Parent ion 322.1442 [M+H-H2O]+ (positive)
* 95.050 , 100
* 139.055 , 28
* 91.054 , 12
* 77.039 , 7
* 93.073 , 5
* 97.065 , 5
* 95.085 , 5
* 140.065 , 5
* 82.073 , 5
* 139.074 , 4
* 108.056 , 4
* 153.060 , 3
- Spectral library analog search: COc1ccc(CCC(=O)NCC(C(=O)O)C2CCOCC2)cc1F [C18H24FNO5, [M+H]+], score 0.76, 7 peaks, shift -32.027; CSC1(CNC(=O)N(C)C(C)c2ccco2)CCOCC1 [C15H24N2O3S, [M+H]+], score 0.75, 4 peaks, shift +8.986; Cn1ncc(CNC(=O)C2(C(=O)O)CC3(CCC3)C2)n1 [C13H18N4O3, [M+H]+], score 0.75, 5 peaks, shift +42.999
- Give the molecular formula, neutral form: C17H22FNO5
- Rings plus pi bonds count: 7
- Functional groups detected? carboxylic acid, amide, methoxy, benzene ring, aryl fluoride
- Deduced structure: O(C)c1ccc(CC(=O)NCC(C(=O)O)C2CCOCC2)cc1F
- Which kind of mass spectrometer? Bruker timsTOF Pro 2
- Which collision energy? 40 eV
- Collision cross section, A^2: 177.7
